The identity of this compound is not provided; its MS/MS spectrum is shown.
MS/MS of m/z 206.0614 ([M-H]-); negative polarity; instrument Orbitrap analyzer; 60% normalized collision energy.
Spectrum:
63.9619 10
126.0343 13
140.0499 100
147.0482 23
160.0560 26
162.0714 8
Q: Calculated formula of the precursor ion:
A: C11H9FNO2-
Q: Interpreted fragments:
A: 160.0560 C10H7FN-, 147.0482 C9H6FN-, 140.0499 C10H6N-
Q: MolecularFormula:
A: C11H10FNO2
Q: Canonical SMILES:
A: Cc1[nH]c2ccc(F)cc2c1CC(=O)O
